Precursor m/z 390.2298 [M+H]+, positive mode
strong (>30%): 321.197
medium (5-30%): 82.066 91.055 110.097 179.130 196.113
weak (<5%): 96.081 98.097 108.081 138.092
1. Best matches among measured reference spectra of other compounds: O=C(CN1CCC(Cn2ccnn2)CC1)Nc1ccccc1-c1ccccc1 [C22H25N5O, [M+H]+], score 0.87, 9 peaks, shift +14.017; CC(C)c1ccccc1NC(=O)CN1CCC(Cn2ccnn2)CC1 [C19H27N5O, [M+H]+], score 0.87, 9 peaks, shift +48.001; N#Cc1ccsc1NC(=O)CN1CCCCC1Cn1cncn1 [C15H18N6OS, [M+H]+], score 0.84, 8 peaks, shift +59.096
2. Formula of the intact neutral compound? C23H27N5O
3. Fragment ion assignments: 321.197 C21H25N2O+; 196.113 C14H14N+; 179.130 C9H15N4+; 138.092 C8H12NO+; 110.097 C7H12N+; 98.097 C6H12N+; 91.055 C7H7+; 82.066 C5H8N+
4. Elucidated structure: O=C(CN1CCC(Cn2ccnn2)CC1)Nc1ccccc1Cc1ccccc1
5. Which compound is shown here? N-(2-benzylphenyl)-2-{4-[(1H-1,2,3-triazol-1-yl)methyl]piperidin-1-yl}acetamide
6. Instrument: Bruker timsTOF Pro 2
7. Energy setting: 40 eV
8. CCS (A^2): 193.8
